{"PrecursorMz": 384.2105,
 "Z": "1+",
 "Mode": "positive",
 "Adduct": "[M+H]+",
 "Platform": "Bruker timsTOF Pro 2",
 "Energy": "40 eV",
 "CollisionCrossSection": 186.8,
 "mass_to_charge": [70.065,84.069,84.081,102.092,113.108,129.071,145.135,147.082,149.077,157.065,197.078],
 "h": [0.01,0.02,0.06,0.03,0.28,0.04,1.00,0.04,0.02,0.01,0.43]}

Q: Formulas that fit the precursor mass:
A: C19H27F2N3O3 (+3.1 ppm), C14H28ClF2N7O (+5.3 ppm), C14H27F6N3O2 (+6.5 ppm), C19H25N7O2 (-9.8 ppm); 53 CHNOPSFCl formulas within 10 ppm
Q: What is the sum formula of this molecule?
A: C19H27F2N3O3
Q: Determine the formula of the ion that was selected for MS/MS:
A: C19H28F2N3O3+
Q: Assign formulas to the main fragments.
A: 197.078 C11H11F2O+; 145.135 C7H17N2O+; 113.108 C6H13N2+; 84.081 C5H10N+
Q: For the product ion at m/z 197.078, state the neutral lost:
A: C8H17N3O2
Q: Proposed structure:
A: COCCN1CCN(C(=O)NC2CCCc3cc(OC(F)F)ccc32)CC1
